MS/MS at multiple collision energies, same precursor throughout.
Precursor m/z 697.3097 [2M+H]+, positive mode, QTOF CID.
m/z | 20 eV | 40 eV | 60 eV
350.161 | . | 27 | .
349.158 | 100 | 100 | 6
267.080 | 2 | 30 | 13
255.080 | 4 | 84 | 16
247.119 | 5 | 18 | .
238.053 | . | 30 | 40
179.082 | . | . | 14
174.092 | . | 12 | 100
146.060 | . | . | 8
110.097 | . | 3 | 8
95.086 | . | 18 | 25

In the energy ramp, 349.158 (C18H25N2O3S+) starts as the base peak and 174.092 (C11H12NO+) ends as it.
Formula	C18H24N2O3S
Smiles	CC(=O)N1CCCc2ccc(S(=O)(=O)NCC3CC=CCC3)cc21
